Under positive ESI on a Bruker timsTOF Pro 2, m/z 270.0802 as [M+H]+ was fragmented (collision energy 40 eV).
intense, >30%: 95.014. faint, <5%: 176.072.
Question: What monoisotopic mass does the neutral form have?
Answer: 269.0722
Question: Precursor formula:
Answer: C12H16NO4S+
Question: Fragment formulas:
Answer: 95.014 C5H3O2+
Question: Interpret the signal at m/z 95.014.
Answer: C5H3O2+
Question: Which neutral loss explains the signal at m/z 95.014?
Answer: C7H13NO2S
Question: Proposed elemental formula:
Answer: C12H15NO4S
Question: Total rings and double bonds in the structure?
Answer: 6
Question: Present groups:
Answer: amide; sulfone; furan
Question: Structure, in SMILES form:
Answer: O=C(c1ccoc1)N(C1CC1)C1CCS(=O)(=O)C1
Question: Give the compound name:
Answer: N-cyclopropyl-N-(1,1-dioxo-1lambda6-thiolan-3-yl)furan-3-carboxamide
